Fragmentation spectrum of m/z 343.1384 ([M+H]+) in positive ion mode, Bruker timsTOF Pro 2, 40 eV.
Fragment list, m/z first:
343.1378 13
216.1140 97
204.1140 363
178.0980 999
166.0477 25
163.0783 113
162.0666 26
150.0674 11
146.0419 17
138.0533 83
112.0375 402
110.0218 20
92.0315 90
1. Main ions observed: 178.0980 C9H12N3O+, 138.0533 C5H7F3N+, 112.0375 C3H5F3N+, 92.0315 C3H4F2N+
2. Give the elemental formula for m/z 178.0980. C9H12N3O+
3. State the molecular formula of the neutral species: C15H17F3N4O2
4. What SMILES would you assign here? CCc1nn(C2CCN(CC(F)(F)F)C2=O)c(=O)c(C#N)c1CC
